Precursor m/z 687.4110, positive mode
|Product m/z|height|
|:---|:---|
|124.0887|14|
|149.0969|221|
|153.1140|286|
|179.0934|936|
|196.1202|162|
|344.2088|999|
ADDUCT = [2M+H]+
FORMULA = C18H25N5O2
PRECURSOR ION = C36H51N10O4+
FRAGMENTS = 344.2088 C18H26N5O2+; 196.1202 C8H14N5O+; 179.0934 C8H11N4O+; 153.1140 C7H13N4+; 149.0969 C10H13O+
SMILES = C1Cc2nnc(CCNC(=O)NC(C)c3cc(C)ccc3OC)n2C1
NAME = 1-[1-(2-methoxy-5-methylphenyl)ethyl]-3-(2-{5H,6H,7H-pyrrolo[2,1-c][1,2,4]triazol-3-yl}ethyl)urea
INSTRUMENT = Bruker timsTOF Pro 2
COLLISION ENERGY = stepped 20/40/60 eV
CCS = 253.1
